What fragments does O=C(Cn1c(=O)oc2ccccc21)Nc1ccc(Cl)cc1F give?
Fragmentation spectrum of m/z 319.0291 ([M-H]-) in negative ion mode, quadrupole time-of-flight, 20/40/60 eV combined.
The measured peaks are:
148.0405 100 C8H6NO2-
120.0457 96 C7H6NO-
118.0303 36 C7H4NO-
134.0251 30 C7H4NO2-
168.0023 25 C8H4ClFN-
151.9913 14 C7H3ClNO-
93.0345 13
299.0239 12 C15H8ClN2O3-
255.0344 10
108.9848 8 C6H2Cl-
319.0296 8 C15H9ClFN2O3-
128.9913 8 C6H3ClF-
104.0506 6 C7H6N-
179.0014 4
116.0138 3 C7H2NO-
132.0256 3 C8H3FN-
90.0348 3 C6H4N-
275.0398 3 C14H9ClFN2O-
Ion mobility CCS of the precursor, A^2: 169.2
